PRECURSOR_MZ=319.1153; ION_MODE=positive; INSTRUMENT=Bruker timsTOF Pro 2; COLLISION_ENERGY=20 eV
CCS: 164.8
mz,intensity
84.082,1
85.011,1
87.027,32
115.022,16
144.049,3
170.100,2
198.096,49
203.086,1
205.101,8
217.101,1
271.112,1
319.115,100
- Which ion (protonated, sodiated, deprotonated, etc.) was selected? [M+H]+
- Predicted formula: C13H22N2O3S2
- Best-matching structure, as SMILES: C1(SC)(C(=O)N2CCCC(N3CCCS3(=O)=O)C2)CC1
- Assigned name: 2-{1-[1-(methylsulfanyl)cyclopropanecarbonyl]piperidin-3-yl}-1lambda6,2-thiazolidine-1,1-dione
